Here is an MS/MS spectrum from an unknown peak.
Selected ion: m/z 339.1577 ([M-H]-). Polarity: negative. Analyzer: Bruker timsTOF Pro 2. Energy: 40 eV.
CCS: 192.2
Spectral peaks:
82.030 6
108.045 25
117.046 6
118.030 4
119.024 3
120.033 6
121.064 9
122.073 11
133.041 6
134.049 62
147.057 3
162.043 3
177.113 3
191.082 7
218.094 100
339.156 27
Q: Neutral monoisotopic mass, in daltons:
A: 340.1648
Q: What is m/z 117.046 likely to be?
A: C7H5N2-
Q: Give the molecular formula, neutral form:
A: C17H20N6O2
Q: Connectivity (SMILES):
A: Cc1oc(NC(=O)CN2CCn3c(nnc3C3CC3)C2)c(C#N)c1C
